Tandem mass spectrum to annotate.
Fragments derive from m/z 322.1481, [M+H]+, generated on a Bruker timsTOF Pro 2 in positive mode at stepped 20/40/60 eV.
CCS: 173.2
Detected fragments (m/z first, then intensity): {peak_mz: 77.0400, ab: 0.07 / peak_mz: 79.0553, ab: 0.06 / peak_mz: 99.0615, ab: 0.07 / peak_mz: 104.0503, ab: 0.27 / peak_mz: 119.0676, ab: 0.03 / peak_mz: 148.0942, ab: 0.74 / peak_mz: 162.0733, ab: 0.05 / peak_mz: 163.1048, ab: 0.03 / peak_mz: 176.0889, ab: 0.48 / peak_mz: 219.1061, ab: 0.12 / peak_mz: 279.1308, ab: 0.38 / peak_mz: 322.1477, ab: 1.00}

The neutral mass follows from [M+H]+ as 322.1481 - 1.0073 = 321.1408 Da.
31 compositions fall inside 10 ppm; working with C15H17F2N5O (+2.2 ppm; RDBE 9).
Explaining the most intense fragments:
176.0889 C8H12F2NO+, loss of C7H6N4
162.0733 C7H10F2NO+, loss of C8H8N4
148.0942 C7H12F2N+, loss of C8H6N4O
119.0676 C6H9F2+, loss of C9H9N5O
99.0615 C6H8F+, loss of C9H10FN5O
Substructure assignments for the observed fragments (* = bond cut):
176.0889 *CC(=O)N1CC(C)(CC(F)F)C1
162.0733 *C(=O)N1CC(C)(CC(F)F)C1
119.0676 *CC(C)(C*)CC(F)F
Correct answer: CC1(CC(F)F)CN(C(=O)Cn2nnnc2-c2ccccc2)C1 with formula C15H17F2N5O
